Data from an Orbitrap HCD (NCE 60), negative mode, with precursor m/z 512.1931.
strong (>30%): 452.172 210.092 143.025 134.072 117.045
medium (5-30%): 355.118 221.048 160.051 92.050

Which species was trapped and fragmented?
[M-H]-
Exact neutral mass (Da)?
513.2012
Which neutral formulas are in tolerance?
C16H36FN3O12S (0.0 ppm), C28H27N5O5 (-1.6 ppm), C22H40ClNO6S2 (+3.5 ppm); 165 CHNOPSFCl formulas within 5 ppm
Empirical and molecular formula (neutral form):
C28H27N5O5
Class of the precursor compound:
Anilides
Candidate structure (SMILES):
C=Cc1cc(C(=O)Nc2ccc(C(=N)N)cc2)c(-c2ccc(C(=O)NCC3CC3)nc2C(=O)O)cc1OC
Which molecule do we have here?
Avoralstat
